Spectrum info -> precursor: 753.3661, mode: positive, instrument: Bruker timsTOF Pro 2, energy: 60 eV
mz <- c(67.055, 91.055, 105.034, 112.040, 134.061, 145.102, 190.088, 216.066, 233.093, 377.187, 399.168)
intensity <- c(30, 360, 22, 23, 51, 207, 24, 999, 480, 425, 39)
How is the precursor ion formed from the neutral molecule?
[2M+H]+
What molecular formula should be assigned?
C23H24N2O3
What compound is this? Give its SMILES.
O=C(NCC1(c2ccccc2)CCC1)c1ccc(CN2C(=O)CCC2=O)cc1
Name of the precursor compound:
4-[(2,5-dioxopyrrolidin-1-yl)methyl]-N-[(1-phenylcyclobutyl)methyl]benzamide
